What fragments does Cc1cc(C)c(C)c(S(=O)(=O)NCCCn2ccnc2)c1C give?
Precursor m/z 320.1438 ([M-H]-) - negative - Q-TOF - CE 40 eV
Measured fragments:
low abundance (below 5%)	102.003, 149.095, 149.101, 183.046, 212.072
less abundant (5-30%)	63.963, 64.971, 78.974, 212.076, 320.143
abundant (above 30% of base peak)	67.031, 91.982
